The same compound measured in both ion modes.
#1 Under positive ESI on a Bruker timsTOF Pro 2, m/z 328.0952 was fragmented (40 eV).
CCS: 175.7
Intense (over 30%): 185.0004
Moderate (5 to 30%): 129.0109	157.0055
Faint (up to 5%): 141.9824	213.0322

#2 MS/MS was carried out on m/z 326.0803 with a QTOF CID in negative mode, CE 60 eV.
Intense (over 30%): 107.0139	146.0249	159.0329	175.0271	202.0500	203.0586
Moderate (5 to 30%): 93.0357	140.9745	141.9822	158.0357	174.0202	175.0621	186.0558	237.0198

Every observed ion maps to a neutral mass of 327.0879 from 328.0952 as [M+H]+; 327.0876 from 326.0803 as [M-H]-.
FORMULA	C15H18ClNO5
FRAGMENTS	from the [M+H]+ precursor, 213.0322 C10H10ClO3+; 185.0004 C8H6ClO3+; 157.0055 C7H6ClO2+; 129.0109 C6H6ClO+
NAME	(2R)-1-(3-chloro-4-ethoxy-5-methoxybenzoyl)pyrrolidine-2-carboxylic acid
SMILES	CCOc1c(Cl)cc(C(=O)N2CCCC2C(=O)O)cc1OC
